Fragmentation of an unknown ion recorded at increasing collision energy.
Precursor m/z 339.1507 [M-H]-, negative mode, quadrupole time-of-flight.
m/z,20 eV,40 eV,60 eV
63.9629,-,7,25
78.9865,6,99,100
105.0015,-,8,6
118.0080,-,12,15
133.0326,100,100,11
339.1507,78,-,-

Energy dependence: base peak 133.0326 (C5H9O2S-) at low CE -> 78.9865 (CH3O2S-) at high CE.
- What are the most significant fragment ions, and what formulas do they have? 133.0326 C5H9O2S-, 78.9865 CH3O2S-, 63.9629 O2S-
- Molecular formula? C15H24N4O3S
- Structural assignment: N(C(=O)C1(S(C)(=O)=O)CCC1)C1CCCN(c2ccnn2C)C1
- What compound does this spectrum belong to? 1-methanesulfonyl-N-[1-(1-methyl-1H-pyrazol-5-yl)piperidin-3-yl]cyclobutane-1-carboxamide
